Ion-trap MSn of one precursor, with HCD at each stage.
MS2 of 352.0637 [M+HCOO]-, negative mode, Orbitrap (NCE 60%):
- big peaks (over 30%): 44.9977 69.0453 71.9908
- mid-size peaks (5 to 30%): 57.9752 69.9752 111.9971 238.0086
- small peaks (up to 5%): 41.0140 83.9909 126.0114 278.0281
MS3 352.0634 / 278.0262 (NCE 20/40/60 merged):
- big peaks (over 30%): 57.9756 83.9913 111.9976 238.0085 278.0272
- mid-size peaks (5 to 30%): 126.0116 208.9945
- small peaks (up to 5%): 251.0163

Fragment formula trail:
C14H15ClN5O2S-, minus C3H6O2 gives C11H9ClN5S-
1. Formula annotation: C13H14ClN5S
2. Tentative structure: CCn1c(CNc2ccc(Cl)cc2)nnc1SCC#N
